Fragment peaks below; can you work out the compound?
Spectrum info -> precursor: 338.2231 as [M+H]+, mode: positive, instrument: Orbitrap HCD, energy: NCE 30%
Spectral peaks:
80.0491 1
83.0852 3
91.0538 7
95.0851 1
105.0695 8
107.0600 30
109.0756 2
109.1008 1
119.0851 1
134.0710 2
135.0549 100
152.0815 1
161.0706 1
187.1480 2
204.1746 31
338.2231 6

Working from [M+H]+: M = 338.2231 - 1.0073 = 337.2158 Da.
5 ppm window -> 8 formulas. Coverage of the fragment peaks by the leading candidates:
C21H27N3O +1.2 ppm, 100%
C18H28FN3O2 -2.2 ppm, 100%
C19H32NO2P -3.7 ppm, 29%
C20H32ClNO -4.2 ppm, 29%
Rather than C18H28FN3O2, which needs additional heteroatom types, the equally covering C21H27N3O is selected (+1.2 ppm, RDBE 10).
Explaining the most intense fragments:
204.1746 C14H22N+, loss of C7H6N2O
135.0549 C7H7N2O+, loss of C14H21N
107.0600 C6H7N2+, loss of C15H21NO
105.0695 C8H9+, loss of C13H19N3O
91.0538 C7H7+, loss of C14H21N3O; benzyl/tropylium
Rough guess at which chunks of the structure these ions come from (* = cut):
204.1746 *NCC1(Cc2ccccc2)CCCCC1
135.0549 *C(=O)C1CC1c1c[nH]cn1
107.0600 *C1CC1c1c[nH]cn1
91.0538 *Cc1ccccc1
Note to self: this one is O=C(NCC1(Cc2ccccc2)CCCCC1)C1CC1c1c[nH]cn1, C21H27N3O.
